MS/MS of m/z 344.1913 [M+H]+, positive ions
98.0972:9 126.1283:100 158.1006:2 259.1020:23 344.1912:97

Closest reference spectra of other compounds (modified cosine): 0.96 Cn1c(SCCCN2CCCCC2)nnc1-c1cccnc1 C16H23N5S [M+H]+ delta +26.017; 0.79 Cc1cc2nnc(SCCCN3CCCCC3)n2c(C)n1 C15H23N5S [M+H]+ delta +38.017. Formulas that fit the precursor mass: C13H29NO9 (-0.6 ppm), C18H25N5S (+2.8 ppm), C17H27ClFN3O (+3.9 ppm); 36 CHNOPSFCl formulas within 10 ppm. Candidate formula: C18H25N5S. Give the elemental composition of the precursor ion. C18H26N5S+. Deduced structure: c1(-c2nnc(SCCCN3CCCCC3)n2CC=C)cccnc1. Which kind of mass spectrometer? Bruker timsTOF Pro 2. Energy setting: 20 eV. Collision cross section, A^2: 184.2.
